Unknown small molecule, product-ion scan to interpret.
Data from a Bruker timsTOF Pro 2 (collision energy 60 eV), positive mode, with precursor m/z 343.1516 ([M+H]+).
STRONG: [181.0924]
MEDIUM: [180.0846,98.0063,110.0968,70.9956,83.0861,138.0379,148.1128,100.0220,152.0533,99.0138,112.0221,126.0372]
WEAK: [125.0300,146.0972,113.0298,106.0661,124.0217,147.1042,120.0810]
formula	C16H26N2O2S2
smiles	CC(C)CNC(=O)CS(=O)Cc1csc(C2CCCCC2)n1
name	2-[(2-cyclohexyl-1,3-thiazol-4-yl)methanesulfinyl]-N-(2-methylpropyl)acetamide
